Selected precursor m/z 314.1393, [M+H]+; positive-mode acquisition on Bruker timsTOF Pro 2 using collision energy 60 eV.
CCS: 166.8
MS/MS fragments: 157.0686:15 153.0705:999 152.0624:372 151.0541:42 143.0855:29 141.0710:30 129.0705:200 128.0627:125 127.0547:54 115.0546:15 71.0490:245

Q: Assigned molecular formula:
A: C18H19NO4
Q: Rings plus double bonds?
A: 10
Q: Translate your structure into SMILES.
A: O=C(O)C(Cc1cccc2ccccc12)NC(=O)C1CCCO1
